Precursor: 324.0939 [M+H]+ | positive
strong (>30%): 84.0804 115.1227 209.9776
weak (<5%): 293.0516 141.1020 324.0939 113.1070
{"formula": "C15H18ClN3OS", "neutral_losses": "CH5N (methylamine) to 293.0516", "smiles": "CNC1CCCN(C(=O)c2c[nH]cc2-c2ccc(Cl)s2)C1", "instrument": "Orbitrap ID-X", "collision_energy": "NCE 30"}
